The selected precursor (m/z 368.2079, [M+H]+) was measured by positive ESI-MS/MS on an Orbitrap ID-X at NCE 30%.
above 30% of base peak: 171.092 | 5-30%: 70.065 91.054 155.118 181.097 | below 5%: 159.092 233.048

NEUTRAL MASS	367.2008
PRECURSOR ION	C20H26N5O2+
FRAGMENTS	181.097 C9H13N2O2+, 171.092 C11H11N2+, 155.118 C8H15N2O+, 91.054 C7H7+, 70.065 C4H8N+
DIAGNOSTIC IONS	91.054 = benzyl/tropylium; 70.065 = pyrrolinium (proline/pyrrolidine immonium)
FORMULA	C20H25N5O2
RDBE	11
GROUPS	amide; urea; benzene ring; pyrrolidine; pyrazole
SMILES	O=C(NC1CC1)C1CCCN1C(=O)NCc1cnn(Cc2ccccc2)c1
